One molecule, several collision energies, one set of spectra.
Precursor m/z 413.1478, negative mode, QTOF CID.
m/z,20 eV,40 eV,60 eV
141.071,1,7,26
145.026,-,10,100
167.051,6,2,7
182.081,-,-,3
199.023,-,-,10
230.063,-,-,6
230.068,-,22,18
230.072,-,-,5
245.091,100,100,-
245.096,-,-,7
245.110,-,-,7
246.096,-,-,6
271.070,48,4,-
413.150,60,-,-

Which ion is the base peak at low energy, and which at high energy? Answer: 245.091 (C11H12F3N2O-) and 145.026 (C7H4F3-), respectively.
Precursor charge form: [M-H]-
Which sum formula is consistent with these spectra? C23H21F3N2O2
Identify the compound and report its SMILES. CC(NC(=O)CNC(=O)Cc1cccc2ccccc12)c1cccc(C(F)(F)F)c1
